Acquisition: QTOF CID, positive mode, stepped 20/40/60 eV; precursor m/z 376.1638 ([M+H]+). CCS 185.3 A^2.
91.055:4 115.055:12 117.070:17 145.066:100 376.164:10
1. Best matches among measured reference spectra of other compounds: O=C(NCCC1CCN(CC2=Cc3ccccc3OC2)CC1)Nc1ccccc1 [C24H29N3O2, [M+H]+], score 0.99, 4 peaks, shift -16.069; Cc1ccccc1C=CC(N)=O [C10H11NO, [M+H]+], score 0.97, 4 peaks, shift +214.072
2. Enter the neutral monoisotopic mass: 375.1558
3. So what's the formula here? C20H20F3N3O
4. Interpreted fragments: 145.066 C10H9O+; 117.070 C9H9+; 115.055 C9H7+; 91.055 C7H7+
5. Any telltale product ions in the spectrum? 91.055 = benzyl/tropylium
6. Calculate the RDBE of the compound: 11
7. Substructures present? amide; benzene ring; pyridine; piperazine; trifluoromethyl
8. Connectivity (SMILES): N1(C(=O)c2ccc3c(c2)CCC3)CCN(c2ccc(C(F)(F)F)cn2)CC1
